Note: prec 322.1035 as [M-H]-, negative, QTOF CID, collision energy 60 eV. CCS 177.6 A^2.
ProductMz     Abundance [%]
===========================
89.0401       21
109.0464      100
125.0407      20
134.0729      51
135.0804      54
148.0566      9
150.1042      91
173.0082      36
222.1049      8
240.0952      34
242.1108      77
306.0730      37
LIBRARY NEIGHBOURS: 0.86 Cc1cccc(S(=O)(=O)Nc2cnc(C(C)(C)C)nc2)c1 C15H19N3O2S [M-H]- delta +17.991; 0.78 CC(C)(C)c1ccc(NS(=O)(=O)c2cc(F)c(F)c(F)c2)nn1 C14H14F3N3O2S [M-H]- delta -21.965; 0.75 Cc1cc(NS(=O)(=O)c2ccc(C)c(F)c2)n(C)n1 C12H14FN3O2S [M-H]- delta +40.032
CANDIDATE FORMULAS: C15H18FN3O2S (+1.2 ppm), C10H18F5N3OS (+5.3 ppm), C7H14F5N7O2 (-6.6 ppm); 52 CHNOPSFCl formulas within 10 ppm
FORMULA: C15H18FN3O2S
PRECURSOR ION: C15H17FN3O2S-
FRAGMENTS: 306.0730 C14H13FN3O2S-, 150.1042 C8H12N3-, 109.0464 C7H6F-
RDBE: 8
GROUPS: sulfonamide, benzene ring, pyrimidine, aryl fluoride
SMILES: Cc1cc(F)cc(S(=O)(=O)Nc2cnc(C(C)(C)C)nc2)c1
